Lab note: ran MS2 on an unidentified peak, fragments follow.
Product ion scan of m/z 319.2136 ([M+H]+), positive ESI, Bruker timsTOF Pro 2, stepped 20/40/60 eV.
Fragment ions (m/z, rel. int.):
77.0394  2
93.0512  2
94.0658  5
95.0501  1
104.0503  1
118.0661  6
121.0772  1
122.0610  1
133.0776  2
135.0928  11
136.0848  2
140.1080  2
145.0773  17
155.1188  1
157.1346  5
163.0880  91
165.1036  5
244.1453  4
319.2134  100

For [M+H]+ the neutral molecule weighs 319.2136 - 1.0073 = 318.2063.
Candidates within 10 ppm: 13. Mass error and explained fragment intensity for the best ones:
C10H26N10S +0.2 ppm, 12%
C17H26N4O2 +2.3 ppm, 93%
C10H23FN10O +7.2 ppm, 24%
We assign C17H26N4O2, which fits the MS/MS peaks best (+2.3 ppm; RDBE = 7).
Diagnostic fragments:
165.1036 C9H13N2O+, loss of C8H14N2O
163.0880 C9H11N2O+, loss of C8H16N2O
157.1346 C8H17N2O+, loss of C9H10N2O
145.0773 C9H9N2+, loss of C8H18N2O2
135.0928 C8H11N2+, loss of C9H16N2O2
118.0661 C8H8N+, loss of C9H19N3O2
94.0658 C6H8N+, loss of C11H19N3O2
Fragments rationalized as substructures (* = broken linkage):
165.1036 *C(=O)c1cnc(C)nc1C(C)C
163.0880 *C(=O)c1cnc(C)nc1C(C)C
157.1346 *N1CCC2OCCN(C)C2C1
135.0928 *c1cnc(C)nc1C(C)C
Our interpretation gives 2-methyl-5-{4-methyl-octahydro-2H-pyrido[4,3-b][1,4]oxazine-6-carbonyl}-4-(propan-2-yl)pyrimidine (C17H26N4O2): N1(C)CCOC2CCN(C(=O)c3cnc(C)nc3C(C)C)CC21
